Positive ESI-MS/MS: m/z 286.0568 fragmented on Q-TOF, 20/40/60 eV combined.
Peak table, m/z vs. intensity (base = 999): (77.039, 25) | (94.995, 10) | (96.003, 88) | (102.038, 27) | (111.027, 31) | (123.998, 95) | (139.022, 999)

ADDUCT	[M+H]+
NEUTRAL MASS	285.0493
PRECURSOR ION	C12H16NO3S2+
FORMULA	C12H15NO3S2
GROUPS	carboxylic acid, amide, thioether, thiophene
SMILES	CCc1ccc(C(=O)NC2(C(=O)O)CCSC2)s1
NAME	3-(5-ethylthiophene-2-amido)thiolane-3-carboxylic acid
